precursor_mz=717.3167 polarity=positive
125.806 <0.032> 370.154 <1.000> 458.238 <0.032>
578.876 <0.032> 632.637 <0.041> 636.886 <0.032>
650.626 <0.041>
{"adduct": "[2M+Na]+", "neutral_mass": "347.1645", "formula": "C18H22FN3O3", "rdbe": "9", "instrument": "Bruker timsTOF Pro 2", "collision_energy": "60 eV", "ccs": "268.5"}
